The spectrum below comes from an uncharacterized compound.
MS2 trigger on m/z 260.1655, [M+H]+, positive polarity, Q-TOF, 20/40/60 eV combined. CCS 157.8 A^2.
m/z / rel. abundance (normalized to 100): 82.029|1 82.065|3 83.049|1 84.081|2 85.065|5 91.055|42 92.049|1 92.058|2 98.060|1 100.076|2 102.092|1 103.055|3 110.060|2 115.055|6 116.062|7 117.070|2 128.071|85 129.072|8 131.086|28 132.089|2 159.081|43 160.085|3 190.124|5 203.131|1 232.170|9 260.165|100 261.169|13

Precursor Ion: C16H22NO2+
Fragments: 232.170 C15H22NO+; 190.124 C12H16NO+; 159.081 C11H11O+; 131.086 C10H11+; 128.071 C6H10NO2+; 116.062 C9H8+; 115.055 C9H7+; 91.055 C7H7+
Diagnostic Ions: 91.055 = benzyl/tropylium
Formula: C16H21NO2
Rdbe: 7
Smiles: OCC1CCN(C(=O)C2(Cc3ccccc3)CC2)C1
